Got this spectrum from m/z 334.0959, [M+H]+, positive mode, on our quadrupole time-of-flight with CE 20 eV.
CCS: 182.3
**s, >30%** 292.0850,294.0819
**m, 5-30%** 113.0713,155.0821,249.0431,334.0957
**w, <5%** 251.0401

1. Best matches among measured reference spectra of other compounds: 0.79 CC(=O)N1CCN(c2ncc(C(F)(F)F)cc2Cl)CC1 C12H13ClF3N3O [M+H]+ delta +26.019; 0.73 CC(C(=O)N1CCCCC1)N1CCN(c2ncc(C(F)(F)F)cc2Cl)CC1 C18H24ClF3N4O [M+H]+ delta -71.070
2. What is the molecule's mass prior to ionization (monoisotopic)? 333.0880
3. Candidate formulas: C13H17ClFN3O4 (-1.6 ppm), C16H16ClN3O3 (+1.8 ppm), C9H21ClN3O6P (+8.9 ppm), C12H12ClN9O (+9.9 ppm); 75 CHNOPSFCl formulas within 10 ppm
4. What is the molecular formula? C16H16ClN3O3
5. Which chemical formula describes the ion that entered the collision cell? C16H17ClN3O3+
6. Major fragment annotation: 292.0850 C14H15ClN3O2+; 249.0431 C12H10ClN2O2+; 155.0821 C7H11N2O2+; 113.0713 C5H9N2O+
7. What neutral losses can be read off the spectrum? C2H2O (ketene) to 292.0850
8. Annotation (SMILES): C(C)(=O)N1CCN(C(=O)c2cc(-c3cccc(Cl)c3)on2)CC1
